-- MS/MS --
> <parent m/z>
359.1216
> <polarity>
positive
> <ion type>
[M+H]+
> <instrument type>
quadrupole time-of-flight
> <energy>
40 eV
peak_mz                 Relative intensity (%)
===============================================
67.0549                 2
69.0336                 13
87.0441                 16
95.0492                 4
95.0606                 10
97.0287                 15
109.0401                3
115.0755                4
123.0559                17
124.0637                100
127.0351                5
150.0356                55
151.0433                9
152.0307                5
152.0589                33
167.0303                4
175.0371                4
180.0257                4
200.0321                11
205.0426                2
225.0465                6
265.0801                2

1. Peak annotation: 225.0465 C10H7F2N2O2+, 97.0287 C5H5O2+, 95.0606 C5H7N2+, 87.0441 C4H7O2+, 69.0336 C4H5O+
2. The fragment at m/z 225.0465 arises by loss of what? C6H11FO2
3. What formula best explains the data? C16H17F3N2O4
4. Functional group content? benzene ring; trifluoromethyl
5. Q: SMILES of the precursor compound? c1(C2(OCC)CCOC2)nnc(COc2ccccc2C(F)(F)F)o1
